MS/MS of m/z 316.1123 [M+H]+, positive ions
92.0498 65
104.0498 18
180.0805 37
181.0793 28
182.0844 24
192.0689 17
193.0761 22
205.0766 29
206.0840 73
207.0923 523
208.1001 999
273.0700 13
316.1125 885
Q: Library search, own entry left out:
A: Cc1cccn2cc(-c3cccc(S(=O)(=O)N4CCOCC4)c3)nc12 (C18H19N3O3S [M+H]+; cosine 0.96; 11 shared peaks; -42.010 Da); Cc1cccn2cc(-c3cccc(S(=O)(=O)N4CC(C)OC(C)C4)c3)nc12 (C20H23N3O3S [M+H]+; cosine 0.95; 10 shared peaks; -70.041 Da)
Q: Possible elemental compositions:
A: C9H17N9S2 (+0.6 ppm), C16H17N3O2S (+2.8 ppm), C10H19F2N3O4S (-4.5 ppm), C11H17F4N3OS (+6.9 ppm); 49 CHNOPSFCl formulas within 10 ppm
Q: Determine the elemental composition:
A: C16H17N3O2S
Q: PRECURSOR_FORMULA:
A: C16H18N3O2S+
Q: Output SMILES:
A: Cc1cccn2cc(-c3cccc(S(=O)(=O)N(C)C)c3)nc12
Q: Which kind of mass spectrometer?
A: Bruker timsTOF Pro 2
Q: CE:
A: stepped 20/40/60 eV
Q: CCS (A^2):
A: 177.6
